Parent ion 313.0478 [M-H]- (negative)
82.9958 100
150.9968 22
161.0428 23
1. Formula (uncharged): C16H14N2OS2
2. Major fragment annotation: 82.9958 C4H3S-
3. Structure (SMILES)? Cc1ccc(C)c(-c2csc(NC(=O)c3cccs3)n2)c1
4. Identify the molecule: N-[4-(2,5-dimethylphenyl)-1,3-thiazol-2-yl]thiophene-2-carboxamide
5. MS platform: Orbitrap ID-X
6. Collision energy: 60% (normalized)
